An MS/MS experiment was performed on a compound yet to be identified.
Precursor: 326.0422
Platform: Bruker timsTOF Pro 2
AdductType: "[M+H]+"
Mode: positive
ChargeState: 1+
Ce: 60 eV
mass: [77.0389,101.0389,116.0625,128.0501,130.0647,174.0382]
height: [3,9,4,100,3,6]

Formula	C16H11N3OS2
Smiles	c1csc(-c2noc(CSc3ccc4ccccc4n3)n2)c1
Name	2-({[3-(thiophen-2-yl)-1,2,4-oxadiazol-5-yl]methyl}sulfanyl)quinoline
